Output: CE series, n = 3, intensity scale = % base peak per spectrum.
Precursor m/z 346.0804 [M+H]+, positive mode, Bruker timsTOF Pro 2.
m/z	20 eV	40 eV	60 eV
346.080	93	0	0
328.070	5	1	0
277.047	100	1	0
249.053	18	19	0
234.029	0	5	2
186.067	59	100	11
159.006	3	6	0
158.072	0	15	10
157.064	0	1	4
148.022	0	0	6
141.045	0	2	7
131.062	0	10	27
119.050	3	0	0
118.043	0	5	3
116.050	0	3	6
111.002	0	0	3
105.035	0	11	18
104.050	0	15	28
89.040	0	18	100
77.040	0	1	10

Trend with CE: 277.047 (C13H13N2OS2+) dominant early, 89.040 (C7H5+) dominant late.
Can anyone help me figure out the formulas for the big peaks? 277.047 C13H13N2OS2+; 249.053 C12H13N2S2+; 186.067 C10H8N3O+; 158.072 C9H8N3+; 105.035 C7H5O+; 104.050 C7H6N+; 89.040 C7H5+. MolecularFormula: C15H15N5OS2. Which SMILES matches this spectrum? CSc1sc(NC(=O)c2ccc(Cn3cncn3)cc2)nc1C.
